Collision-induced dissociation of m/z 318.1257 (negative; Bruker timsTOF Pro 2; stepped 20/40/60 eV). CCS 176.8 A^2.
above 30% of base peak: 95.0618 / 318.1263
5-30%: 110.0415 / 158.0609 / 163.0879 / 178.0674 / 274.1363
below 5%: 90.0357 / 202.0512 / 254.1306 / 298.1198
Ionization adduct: [M-H]-
State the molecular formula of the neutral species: C16H18FN3O3
Main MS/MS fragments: 274.1363 C15H17FN3O-, 163.0879 C9H11N2O-, 158.0609 C10H8NO-, 110.0415 C6H5FN-, 95.0618 C5H7N2-
What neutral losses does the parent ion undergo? CO2 (carbon dioxide) to 274.1363
Elucidated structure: c1(NC(=O)CC(C)n2nc(C)cc2C)cc(C(=O)O)ccc1F
